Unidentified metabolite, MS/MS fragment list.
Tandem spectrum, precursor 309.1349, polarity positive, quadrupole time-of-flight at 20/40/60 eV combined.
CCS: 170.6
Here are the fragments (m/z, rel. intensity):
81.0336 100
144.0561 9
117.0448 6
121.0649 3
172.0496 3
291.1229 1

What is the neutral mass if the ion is [M+H]+? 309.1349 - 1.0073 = 308.1276 Da.
36 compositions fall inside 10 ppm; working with C17H16N4O2 (+1.0 ppm; RDBE 12).
Diagnostic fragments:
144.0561 C8H6N3+, loss of C9H11NO2
121.0649 C8H9O+, loss of C9H8N4O
81.0336 C5H5O+, loss of C12H12N4O
Our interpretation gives N-cyclopropyl-N-[(furan-2-yl)methyl]-6-(1H-pyrazol-1-yl)pyridine-2-carboxamide (C17H16N4O2): c1(C(=O)N(Cc2ccco2)C2CC2)cccc(-n2cccn2)n1
